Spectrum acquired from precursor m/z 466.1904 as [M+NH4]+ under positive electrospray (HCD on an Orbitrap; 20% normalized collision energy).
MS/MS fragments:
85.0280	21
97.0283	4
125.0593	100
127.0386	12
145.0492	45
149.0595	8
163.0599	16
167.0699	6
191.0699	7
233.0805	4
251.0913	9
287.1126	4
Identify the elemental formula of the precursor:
C19H32NO12+
List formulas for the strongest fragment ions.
251.0913 C13H15O5+; 191.0699 C11H11O3+; 163.0599 C6H11O5+; 149.0595 C9H9O2+; 145.0492 C6H9O4+; 127.0386 C6H7O3+; 125.0593 C7H9O2+; 85.0280 C4H5O2+
Precursor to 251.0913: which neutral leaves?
C6H17NO7
What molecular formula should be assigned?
C19H28O12
Substructure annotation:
phenol, alcohol, glycoside, benzene ring
Output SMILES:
Cc1cc(O)cc(OC2OC(COC3OC(CO)C(O)C(O)C3O)C(O)C(O)C2O)c1
Which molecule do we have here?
Orcinol gentiobioside
